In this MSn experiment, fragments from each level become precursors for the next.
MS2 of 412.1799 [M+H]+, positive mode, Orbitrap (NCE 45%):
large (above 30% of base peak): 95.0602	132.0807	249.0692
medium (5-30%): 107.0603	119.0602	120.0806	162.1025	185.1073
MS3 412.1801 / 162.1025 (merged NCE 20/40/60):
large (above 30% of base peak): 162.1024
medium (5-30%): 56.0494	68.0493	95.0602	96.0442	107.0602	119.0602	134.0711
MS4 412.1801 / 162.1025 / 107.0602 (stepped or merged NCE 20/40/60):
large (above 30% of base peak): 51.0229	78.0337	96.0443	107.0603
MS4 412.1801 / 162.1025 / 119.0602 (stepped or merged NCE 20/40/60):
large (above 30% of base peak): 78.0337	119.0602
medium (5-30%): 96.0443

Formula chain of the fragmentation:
C21H26N5O2S+, minus C12H14N2O2S gives C9H12N3+, minus C3H5N gives C6H7N2+
C21H26N5O2S+, minus C12H14N2O2S gives C9H12N3+, minus C2H5N gives C7H7N2+
Which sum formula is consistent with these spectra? C21H25N5O2S. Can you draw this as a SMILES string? Cc1c(S(=O)(=O)N2CCN(c3ccccn3)CC2)c(C)nn1-c1ccc(C)cc1. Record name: 1-{[3,5-DIMETHYL-1-(4-METHYLPHENYL)-1H-PYRAZOL-4-YL]SULFONYL}-4-(PYRIDIN-2-YL)PIPERAZINE.
